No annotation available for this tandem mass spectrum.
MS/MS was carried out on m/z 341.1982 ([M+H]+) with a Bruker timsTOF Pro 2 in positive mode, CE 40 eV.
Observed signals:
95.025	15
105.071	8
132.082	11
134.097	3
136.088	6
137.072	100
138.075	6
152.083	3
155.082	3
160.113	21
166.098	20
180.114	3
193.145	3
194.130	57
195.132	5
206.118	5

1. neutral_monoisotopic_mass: 340.1899
2. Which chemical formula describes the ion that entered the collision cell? C19H25N4O2+
3. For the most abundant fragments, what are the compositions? 194.130 C10H16N3O+; 166.098 C8H12N3O+; 160.113 C11H14N+; 137.072 C7H9N2O+; 136.088 C7H10N3+; 132.082 C9H10N+; 105.071 C8H9+; 95.025 C4H3N2O+
4. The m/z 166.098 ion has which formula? C8H12N3O+
5. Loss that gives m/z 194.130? C9H9NO
6. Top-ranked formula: C19H24N4O2
7. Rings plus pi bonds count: 10
8. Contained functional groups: amide; lactam; benzene ring; imidazole
9. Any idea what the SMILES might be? CC(C)n1cnc(C(=O)N2CCCNC(=O)C2Cc2ccccc2)c1
10. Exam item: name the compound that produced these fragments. 3-benzyl-4-[1-(propan-2-yl)-1H-imidazole-4-carbonyl]-1,4-diazepan-2-one
